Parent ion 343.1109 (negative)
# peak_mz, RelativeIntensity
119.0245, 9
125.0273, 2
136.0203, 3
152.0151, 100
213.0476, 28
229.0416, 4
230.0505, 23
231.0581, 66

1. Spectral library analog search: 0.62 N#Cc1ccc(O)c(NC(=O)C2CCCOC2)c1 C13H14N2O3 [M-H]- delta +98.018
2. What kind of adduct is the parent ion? [M-H]-
3. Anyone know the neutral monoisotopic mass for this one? 344.1172
4. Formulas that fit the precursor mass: C18H17FN2O4 (+2.7 ppm), C18H20ClF3O (+7.8 ppm), C9H21ClN6O6 (-8.5 ppm); 84 CHNOPSFCl formulas within 10 ppm
5. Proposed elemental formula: C18H17FN2O4
6. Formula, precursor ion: C18H16FN2O4-
7. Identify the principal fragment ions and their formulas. 231.0581 C12H8FN2O2-; 230.0505 C12H7FN2O2-; 213.0476 C12H6FN2O-; 152.0151 C7H3FNO2-; 119.0245 C6H3N2O-
8. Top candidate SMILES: O=C(O)c1cncc(C(=O)Nc2ccc(F)cc2OC2CCCC2)c1
9. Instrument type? Bruker timsTOF Pro 2
10. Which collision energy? 40 eV
11. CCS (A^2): 181.4
